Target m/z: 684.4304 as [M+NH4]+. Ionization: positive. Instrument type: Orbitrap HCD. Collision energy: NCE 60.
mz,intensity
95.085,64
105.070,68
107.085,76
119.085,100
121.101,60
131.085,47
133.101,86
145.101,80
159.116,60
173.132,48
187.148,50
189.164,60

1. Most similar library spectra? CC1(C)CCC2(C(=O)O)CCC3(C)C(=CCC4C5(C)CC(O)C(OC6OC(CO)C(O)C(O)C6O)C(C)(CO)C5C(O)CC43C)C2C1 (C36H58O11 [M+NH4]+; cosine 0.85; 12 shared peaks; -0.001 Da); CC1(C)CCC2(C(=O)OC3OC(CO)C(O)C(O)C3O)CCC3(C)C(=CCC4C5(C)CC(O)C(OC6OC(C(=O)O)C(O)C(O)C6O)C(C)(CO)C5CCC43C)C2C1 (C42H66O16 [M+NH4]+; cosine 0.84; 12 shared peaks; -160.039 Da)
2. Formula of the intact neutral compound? C36H58O11
3. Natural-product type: Terpenoids; Triterpenoids; Oleanane triterpenoids
4. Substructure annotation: ester; alcohol; glycoside
5. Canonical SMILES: CC1(C)CCC2(C(=O)OC3OC(CO)C(O)C(O)C3O)CCC3(C)C(=CCC4C5(C)CC(O)C(O)C(C)(CO)C5C(O)CC43C)C2C1
6. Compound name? chebuloside II
7. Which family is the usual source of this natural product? Combretaceae
